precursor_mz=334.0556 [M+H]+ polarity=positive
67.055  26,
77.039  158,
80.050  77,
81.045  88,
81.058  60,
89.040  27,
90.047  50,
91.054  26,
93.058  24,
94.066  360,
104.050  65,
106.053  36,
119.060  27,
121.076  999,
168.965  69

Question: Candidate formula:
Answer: C15H16BrN3O
Question: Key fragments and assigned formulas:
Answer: 121.076 C7H9N2+; 94.066 C6H8N+; 77.039 C6H5+
Question: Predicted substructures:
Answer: amide; benzene ring; pyrazole; aryl bromide
Question: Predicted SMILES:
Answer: Cc1cc(Br)cc(C(=O)NC2CCc3cn[nH]c3C2)c1
Question: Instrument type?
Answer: Bruker timsTOF Pro 2
Question: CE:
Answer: 60 eV
Question: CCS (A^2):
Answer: 180.1
